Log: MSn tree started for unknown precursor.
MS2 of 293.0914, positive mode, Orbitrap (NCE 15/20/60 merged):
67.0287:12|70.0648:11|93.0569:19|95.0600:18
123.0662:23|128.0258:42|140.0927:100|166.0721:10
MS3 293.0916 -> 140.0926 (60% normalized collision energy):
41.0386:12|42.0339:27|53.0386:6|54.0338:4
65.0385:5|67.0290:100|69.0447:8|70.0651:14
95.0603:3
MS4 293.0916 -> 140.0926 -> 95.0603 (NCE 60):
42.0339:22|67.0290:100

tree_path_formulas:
C12H14ClN6O+ -(C7H4ClNO)-> C5H10N5+ -(H3N3)-> C5H7N2+
ADDUCT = [M+H]+
FORMULA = C12H13ClN6O
SMILES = O=C(Nc1cccc(Cl)c1)NC1(c2nn[nH]n2)CCC1
